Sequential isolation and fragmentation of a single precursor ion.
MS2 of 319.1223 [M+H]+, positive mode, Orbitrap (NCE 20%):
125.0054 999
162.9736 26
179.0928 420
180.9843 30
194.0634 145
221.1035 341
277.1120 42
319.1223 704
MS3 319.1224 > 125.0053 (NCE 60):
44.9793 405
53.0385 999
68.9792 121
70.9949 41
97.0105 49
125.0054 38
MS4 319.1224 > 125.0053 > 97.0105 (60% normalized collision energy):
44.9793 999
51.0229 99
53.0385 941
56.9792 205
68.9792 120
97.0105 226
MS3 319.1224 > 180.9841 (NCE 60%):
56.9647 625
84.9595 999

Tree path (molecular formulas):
C15H19N4O2S+ -(C9H14N4O)-> C6H5OS+ -(CO)-> C5H5S+
1. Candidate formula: C15H18N4O2S
2. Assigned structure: c1(NC(C)=O)cnn(C2CCN(C(=O)c3cc(C)cs3)C2)c1
